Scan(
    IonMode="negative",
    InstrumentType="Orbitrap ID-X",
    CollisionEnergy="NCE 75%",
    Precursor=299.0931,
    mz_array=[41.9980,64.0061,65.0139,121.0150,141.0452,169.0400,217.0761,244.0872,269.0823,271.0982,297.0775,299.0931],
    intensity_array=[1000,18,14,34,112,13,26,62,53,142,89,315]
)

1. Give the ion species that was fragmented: [M-H]-
2. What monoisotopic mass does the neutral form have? 300.1011
3. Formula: C18H12N4O
4. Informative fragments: 41.9980 = cyanate
5. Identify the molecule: 6,7-diphenylpteridin-4-ol
6. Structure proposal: O=c1ncnc2[nH]c(-c3ccccc3)c(-c3ccccc3)nc1-2
